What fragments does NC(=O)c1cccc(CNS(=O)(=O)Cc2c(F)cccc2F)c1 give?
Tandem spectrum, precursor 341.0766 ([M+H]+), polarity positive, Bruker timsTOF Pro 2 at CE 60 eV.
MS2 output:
strong (>30%): 127.036
medium (5-30%): 77.038 101.020 104.050 105.058 107.029 134.061
weak (<5%): 76.031 78.047 79.054 91.054 196.069
Ion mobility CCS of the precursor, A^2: 172.4
